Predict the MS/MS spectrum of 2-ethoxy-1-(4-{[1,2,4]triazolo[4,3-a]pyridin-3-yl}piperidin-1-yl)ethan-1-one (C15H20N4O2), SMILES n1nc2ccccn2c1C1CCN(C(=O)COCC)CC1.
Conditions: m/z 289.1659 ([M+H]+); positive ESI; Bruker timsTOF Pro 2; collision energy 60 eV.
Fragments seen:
tall: [82.0659 [C5H8N+]	93.0458	94.0661 [C6H8N+]	96.0818 [C6H10N+]	120.0565 [C6H6N3+]	146.0721 [C8H8N3+]	158.0723 [C9H8N3+]]
medium: [78.0348 [C5H4N+]	80.0504 [C5H6N+]	81.0582 [C5H7N+]	95.0611	107.0608	109.0772	122.0612 [C7H8NO+]	132.0567 [C7H6N3+]	157.0645	160.0875 [C9H10N3+]	170.0725 [C10H8N3+]	172.0878 [C10H10N3+]	186.1033 [C11H12N3+]]
